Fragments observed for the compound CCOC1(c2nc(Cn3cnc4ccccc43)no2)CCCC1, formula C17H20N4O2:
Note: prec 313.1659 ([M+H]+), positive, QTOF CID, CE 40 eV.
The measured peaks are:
mz,intensity
67.0548,3
85.0654,15
113.0967,3
118.0529,17
131.0608,24
158.0719,100
174.0666,4
201.0774,21
313.1665,3
CCS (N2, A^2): 180.1
